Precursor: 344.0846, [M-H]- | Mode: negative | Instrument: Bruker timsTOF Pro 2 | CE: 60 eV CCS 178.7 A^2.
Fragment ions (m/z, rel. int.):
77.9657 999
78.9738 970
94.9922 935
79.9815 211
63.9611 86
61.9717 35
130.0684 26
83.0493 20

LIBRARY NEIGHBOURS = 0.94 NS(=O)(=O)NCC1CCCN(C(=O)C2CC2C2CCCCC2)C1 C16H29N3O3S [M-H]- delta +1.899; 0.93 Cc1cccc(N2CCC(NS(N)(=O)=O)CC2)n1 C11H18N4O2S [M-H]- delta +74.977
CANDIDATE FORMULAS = C14H20ClN3O3S (+1.4 ppm), C10H18F6NO3P (-2.8 ppm), C10H16ClN9OS (+9.2 ppm); 87 CHNOPSFCl formulas within 10 ppm
FORMULA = C14H20ClN3O3S
FRAGMENTS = 94.9922 H3N2O2S-; 79.9815 H2NO2S-; 78.9738 HNO2S-; 77.9657 NO2S-; 63.9611 O2S-
GROUPS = amide; sulfonamide; benzene ring; piperidine; aryl chloride
SMILES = Cc1ccc(C(=O)N2CCCCC2CNS(N)(=O)=O)c(Cl)c1
